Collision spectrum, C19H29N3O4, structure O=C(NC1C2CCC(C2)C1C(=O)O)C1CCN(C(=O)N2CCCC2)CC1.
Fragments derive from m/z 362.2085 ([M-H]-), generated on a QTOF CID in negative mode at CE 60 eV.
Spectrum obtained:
(80.052, 13) [C5H6N-]
(81.033, 2)
(93.071, 9) [C7H9-]
(110.061, 8) [C6H8NO-]
(113.073, 10) [C5H9N2O-]
(137.058, 2)
(137.063, 3) [C8H9O2-]
(153.069, 2)
(154.088, 100) [C8H12NO2-]
(181.136, 6) [C10H17N2O-]
(206.129, 2)
(224.134, 2)
(224.141, 7) [C11H18N3O2-]
(224.146, 6)
